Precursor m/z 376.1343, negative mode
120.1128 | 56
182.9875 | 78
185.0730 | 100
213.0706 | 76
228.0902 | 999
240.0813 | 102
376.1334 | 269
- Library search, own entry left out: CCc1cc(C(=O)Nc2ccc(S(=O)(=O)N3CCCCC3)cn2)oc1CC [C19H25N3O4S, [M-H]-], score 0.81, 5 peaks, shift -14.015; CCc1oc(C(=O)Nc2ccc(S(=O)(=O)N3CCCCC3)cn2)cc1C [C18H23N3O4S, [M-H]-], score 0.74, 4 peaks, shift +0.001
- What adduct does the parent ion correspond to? [M-H]-
- Give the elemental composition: C18H23N3O4S
- Which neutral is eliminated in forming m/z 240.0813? C8H8O2
- SMILES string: CCc1cc(C)c(C(=O)Nc2ccc(S(=O)(=O)N3CCCCC3)cn2)o1
- Which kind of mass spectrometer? Bruker timsTOF Pro 2
- Collision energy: 40 eV
- CCS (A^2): 212.8
